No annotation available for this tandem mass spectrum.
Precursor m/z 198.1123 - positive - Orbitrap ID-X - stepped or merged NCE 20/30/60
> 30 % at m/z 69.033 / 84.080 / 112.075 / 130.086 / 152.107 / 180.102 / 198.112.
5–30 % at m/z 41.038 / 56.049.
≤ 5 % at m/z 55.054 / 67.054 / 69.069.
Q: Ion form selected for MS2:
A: [M+H]+
Q: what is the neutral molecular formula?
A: C10H15NO3
Q: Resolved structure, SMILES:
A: O=C(O)C1CCCN(C(=O)C2CC2)C1
